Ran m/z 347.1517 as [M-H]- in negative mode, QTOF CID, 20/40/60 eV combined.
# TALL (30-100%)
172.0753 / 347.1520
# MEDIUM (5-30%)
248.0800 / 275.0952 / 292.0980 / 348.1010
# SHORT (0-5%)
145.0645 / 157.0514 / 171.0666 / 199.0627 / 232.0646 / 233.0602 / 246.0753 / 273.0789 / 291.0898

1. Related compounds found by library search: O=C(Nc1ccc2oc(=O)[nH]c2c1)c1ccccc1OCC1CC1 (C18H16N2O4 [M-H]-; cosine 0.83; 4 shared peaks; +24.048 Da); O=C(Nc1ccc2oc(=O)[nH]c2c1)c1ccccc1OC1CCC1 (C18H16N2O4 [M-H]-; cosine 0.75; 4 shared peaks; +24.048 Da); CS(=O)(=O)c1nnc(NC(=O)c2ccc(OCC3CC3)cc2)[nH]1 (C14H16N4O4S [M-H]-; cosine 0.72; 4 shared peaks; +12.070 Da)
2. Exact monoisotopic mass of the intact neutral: 348.1586
3. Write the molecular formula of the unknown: C20H20N4O2
4. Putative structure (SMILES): Cc1n[nH]c(-c2ccccc2NC(=O)c2ccc(OCC3CC3)cc2)n1
